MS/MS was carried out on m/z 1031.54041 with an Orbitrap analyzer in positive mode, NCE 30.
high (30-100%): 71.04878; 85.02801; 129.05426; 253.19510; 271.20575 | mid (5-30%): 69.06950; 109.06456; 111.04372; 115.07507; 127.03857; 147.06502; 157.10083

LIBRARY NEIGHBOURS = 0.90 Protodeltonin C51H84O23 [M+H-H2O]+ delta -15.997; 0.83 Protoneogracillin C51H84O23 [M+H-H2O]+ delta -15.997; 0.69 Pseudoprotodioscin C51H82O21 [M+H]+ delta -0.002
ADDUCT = [M+H-H2O]+
FORMULA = C51H84O22
FRAGMENTS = 147.06502 C6H11O4+; 129.05426 C6H9O3+; 111.04372 C6H7O2+; 85.02801 C4H5O2+; 71.04878 C4H7O+
CLASS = Steroidal glycosides
SMILES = CC(CCC1(O)OC2CC3C4CC=C5CC(OC6OC(CO)C(OC7OC(C)C(O)C(O)C7O)C(O)C6OC6OC(C)C(O)C(O)C6O)CCC5(C)C4CCC3(C)C2C1C)COC1OC(CO)C(O)C(O)C1O
